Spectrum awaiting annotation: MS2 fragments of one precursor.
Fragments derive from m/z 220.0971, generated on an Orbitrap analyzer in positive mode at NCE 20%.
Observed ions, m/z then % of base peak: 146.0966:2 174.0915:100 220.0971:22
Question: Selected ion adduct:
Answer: [M+H]+
Question: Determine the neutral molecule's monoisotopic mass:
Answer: 219.0895
Question: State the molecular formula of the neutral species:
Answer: C12H13NO3
Question: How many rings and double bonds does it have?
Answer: 7
Question: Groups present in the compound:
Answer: carboxylic acid, lactam, benzene ring
Question: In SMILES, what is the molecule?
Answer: C1(C)(C(=O)O)CC(=O)N(C)c2ccccc21
